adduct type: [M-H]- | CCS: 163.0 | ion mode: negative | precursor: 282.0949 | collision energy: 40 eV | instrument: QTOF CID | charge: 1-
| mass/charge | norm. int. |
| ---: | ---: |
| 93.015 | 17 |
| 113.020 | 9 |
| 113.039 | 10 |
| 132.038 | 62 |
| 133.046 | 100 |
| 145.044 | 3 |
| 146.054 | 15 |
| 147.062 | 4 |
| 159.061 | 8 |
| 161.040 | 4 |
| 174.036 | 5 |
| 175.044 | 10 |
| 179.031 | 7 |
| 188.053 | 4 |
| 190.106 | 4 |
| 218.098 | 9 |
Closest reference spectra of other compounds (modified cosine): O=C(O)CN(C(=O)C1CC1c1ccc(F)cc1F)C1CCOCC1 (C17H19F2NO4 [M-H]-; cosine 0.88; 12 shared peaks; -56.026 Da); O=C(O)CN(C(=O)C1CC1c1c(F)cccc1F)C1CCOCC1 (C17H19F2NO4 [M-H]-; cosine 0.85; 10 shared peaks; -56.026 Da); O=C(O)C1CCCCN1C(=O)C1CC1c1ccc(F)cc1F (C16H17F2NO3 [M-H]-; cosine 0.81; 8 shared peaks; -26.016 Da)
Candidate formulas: C14H15F2NO3 (+0.6 ppm), C9H13N7O4 (-2.6 ppm), C9H16ClF2N5O (+3.6 ppm), C20H13NO (+8.7 ppm); 26 CHNOPSFCl formulas within 10 ppm
What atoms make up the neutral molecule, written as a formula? C14H15F2NO3
What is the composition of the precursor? C14H14F2NO3-
Annotate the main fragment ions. 133.046 C9H6F-; 132.038 C9H5F-; 93.015 C6H2F-
Proposed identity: 2-{1-[2-(2,4-difluorophenyl)cyclopropyl]-N-methylformamido}propanoic acid
Structure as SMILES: CC(C(=O)O)N(C)C(=O)C1CC1c1ccc(F)cc1F
